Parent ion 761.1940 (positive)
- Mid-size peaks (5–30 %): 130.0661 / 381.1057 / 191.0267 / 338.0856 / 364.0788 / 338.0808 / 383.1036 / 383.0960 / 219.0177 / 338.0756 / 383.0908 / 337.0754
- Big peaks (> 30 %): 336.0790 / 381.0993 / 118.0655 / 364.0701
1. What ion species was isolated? [2M+H]+
2. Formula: C21H17ClN2O3
3. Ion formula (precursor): C42H35Cl2N4O6+
4. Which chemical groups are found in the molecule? amide, benzene ring, aryl chloride
5. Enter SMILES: NC(=O)C1Cc2ccccc2N1C(=O)COc1ccc(Cl)c2ccccc12
6. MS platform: Bruker timsTOF Pro 2
7. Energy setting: 20/40/60 eV combined
8. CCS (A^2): 253.3
